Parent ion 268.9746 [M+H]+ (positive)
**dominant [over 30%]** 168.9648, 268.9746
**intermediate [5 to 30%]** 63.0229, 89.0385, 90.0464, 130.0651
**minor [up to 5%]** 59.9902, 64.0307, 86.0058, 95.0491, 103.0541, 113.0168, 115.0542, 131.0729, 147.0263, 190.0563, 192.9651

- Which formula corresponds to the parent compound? C10H9BrN2S
- From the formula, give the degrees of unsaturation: 7
- Which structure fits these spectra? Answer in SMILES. c1nc(N)sc1Cc1ccc(Br)cc1
- Instrument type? Orbitrap ID-X, MSn scans merged into one pseudo-MS2
- Energy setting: NCE 20/40/60 merged
